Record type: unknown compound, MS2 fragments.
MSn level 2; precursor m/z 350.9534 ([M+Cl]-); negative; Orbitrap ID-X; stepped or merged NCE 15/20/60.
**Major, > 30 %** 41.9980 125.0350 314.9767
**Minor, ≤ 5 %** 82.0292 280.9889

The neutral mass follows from [M+Cl]- as 350.9534 - 34.9694 = 315.9840 Da.
formula_candidates=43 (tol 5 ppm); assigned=C12H10Cl2N2O2S; error=0.0 ppm; rdbe=8
With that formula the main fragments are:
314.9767 C12H9Cl2N2O2S-, loss of hydrogen chloride (ClH)
125.0350 C5H5N2O2-, loss of C7H5Cl3S
41.9980 CNO-, loss of C11H10Cl3NOS; cyanate
Fragment-to-structure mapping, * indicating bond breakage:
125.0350 *Cc1cc(=O)[nH]c(=O)[nH]1
Annotation: O=c1cc(CSCc2ccc(Cl)c(Cl)c2)[nH]c(=O)[nH]1, C12H10Cl2N2O2S
